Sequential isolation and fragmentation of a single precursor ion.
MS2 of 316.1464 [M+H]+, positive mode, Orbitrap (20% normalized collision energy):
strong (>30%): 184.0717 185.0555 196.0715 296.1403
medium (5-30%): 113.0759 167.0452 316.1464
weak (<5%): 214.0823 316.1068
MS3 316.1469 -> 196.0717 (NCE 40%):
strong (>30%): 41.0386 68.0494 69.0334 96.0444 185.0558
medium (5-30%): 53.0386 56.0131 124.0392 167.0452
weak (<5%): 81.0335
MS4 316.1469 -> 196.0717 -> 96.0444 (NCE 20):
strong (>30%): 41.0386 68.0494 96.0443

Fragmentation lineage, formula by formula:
C14H20F2N3O3+ -(C6H10F2)-> C8H10N3O3+ -(C3H4N2O2)-> C5H6NO+
FORMULA: C14H19F2N3O3
SMILES: O=C1NC(=O)C2CN(C(=O)NCC3CCCCC3(F)F)CC12
